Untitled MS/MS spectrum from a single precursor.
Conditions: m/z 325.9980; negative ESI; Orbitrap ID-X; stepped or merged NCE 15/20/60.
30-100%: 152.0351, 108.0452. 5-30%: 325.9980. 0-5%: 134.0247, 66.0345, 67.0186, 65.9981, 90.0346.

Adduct [M-H]- -> M = 325.9980 + 1.0073 = 327.0053 Da
My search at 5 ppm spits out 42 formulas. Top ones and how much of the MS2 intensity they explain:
C8H12Cl2N5O3P -0.6 ppm, 100%
C7H8Cl2FN7O3 +0.9 ppm, 100%
C12H9NO8S +1.2 ppm, 100%
C14H11Cl2NO4 -3.8 ppm, 100%
C9H7F2NO10 +4.5 ppm, 100%
Fragment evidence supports C14H11Cl2NO4 and C12H9NO8S equally; accepted formula C14H11Cl2NO4 at -3.8 ppm with RDBE 9.
Fragment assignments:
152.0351 C7H6NO3-, loss of C7H4Cl2O
134.0247 C7H4NO2-, loss of C7H6Cl2O2
108.0452 C6H6NO-, loss of C8H4Cl2O3
Fragment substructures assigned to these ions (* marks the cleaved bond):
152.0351 *Nc1ccc(C(=O)O)c(O)c1
108.0452 *Nc1ccc(*)c(O)c1
Structure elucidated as O=C(O)c1ccc(NCc2cc(Cl)cc(Cl)c2O)cc1O; its formula is C14H11Cl2NO4.
